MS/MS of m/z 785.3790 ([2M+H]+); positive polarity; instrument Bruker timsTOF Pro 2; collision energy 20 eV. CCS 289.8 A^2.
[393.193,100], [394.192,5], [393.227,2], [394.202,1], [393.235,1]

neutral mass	392.1848
formula	C22H24N4O3
precursor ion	C44H49N8O6+
fragments	393.193 C22H25N4O3+
